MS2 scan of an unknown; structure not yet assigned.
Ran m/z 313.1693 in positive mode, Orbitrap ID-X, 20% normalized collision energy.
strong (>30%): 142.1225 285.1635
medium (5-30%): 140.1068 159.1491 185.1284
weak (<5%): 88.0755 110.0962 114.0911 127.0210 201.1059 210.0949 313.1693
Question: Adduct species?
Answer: [M+H]+
Question: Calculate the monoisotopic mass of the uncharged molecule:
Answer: 312.1620
Question: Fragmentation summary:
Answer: 185.1284 C9H17N2O2+, 159.1491 C8H19N2O+, 142.1225 C8H16NO+, 140.1068 C8H14NO+, 88.0755 C4H10NO+
Question: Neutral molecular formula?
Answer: C14H24N4O2S
Question: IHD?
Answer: 5
Question: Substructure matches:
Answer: amide, methoxy, tertiary amine, piperidine
Question: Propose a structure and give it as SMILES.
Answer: CCCc1nnsc1C(=O)NC1CCN(CCOC)CC1
